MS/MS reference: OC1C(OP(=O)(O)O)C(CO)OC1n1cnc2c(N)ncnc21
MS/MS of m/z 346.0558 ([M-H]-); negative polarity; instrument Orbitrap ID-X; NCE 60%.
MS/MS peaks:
	211.0014   13 [C5H8O7P-]
	134.0470   50 [C5H4N5-]
	120.9694   3 [C2H2O4P-]
	107.0359   3
	96.9693   23 [H2O4P-]
	78.9586   100 [O3P-]
